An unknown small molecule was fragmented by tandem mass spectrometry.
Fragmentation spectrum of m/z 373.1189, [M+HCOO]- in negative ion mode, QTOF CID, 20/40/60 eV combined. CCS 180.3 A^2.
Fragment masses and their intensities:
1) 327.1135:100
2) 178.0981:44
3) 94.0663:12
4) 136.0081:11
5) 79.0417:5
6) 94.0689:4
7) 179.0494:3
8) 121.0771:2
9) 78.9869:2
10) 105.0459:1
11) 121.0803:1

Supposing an [M+HCOO]- ion, M works out to 373.1189 - 44.9982 = 328.1207 Da.
Taking C13H20N4O4S from the 59 candidates at 10 ppm (+0.5 ppm error, RDBE 6).
Annotated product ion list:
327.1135 C13H19N4O4S-, loss of formic acid from the adduct (CH2O2)
179.0494 C5H11N2O3S-, loss of C9H10N2O3
178.0981 C9H12N3O-, loss of C5H9NO5S
136.0081 C3H6NO3S-, loss of C11H15N3O3
94.0663 C6H8N-, loss of C8H13N3O6S
We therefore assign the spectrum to CNC(=O)C1CN(S(=O)(=O)C2COC2)CC1c1cnn(C)c1, a compound of formula C13H20N4O4S.
